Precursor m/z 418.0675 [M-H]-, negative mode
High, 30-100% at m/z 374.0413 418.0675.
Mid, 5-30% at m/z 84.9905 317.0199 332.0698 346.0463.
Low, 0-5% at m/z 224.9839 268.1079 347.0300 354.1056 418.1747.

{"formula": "C16H16F3N3O5S", "precursor_ion": "C16H15F3N3O5S-", "groups": "amide; sulfone; alcohol; benzene ring; pyridine; trifluoromethyl", "smiles": "CC(O)CNC(=O)c1ncc(S(=O)(=O)c2ccc(OC(F)(F)F)cc2)cc1N", "instrument": "Orbitrap ID-X", "collision_energy": "20% (normalized)"}
